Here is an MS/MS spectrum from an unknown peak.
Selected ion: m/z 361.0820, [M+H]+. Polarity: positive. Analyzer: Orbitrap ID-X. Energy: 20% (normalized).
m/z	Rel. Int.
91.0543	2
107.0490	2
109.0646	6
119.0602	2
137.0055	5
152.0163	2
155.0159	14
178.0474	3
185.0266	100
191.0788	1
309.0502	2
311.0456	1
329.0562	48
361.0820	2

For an [M+H]+ ion, the uncharged species has mass 361.0820 - 1.0073 = 360.0747 Da.
Within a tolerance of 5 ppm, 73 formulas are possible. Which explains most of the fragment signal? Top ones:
C9H16F3N6O2PS +0.6 ppm, 100%
C13H12N8O3S -1.6 ppm, 100%
C8H12F4N8O2S +2.0 ppm, 99%
C12H16N4O7S +2.1 ppm, 100%
C15H15F3N2O3S -2.3 ppm, 100%
Fragment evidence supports C15H15F3N2O3S and C13H12N8O3S equally; accepted formula C15H15F3N2O3S at -2.3 ppm with RDBE 8.
Sub-formulas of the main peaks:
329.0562 C14H12F3N2O2S+, loss of methanol (CH4O)
185.0266 C8H9O3S+, loss of C7H7F3N2
155.0159 C7H7O2S+, loss of C8H9F3N2O
137.0055 C7H5OS+, loss of C8H11F3N2O2
109.0646 C7H9O+, loss of C8H7F3N2O2S
The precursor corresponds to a C15H15F3N2O3S species with structure COCc1ccccc1S(=O)(=O)NCc1cccc(C(F)(F)F)n1.
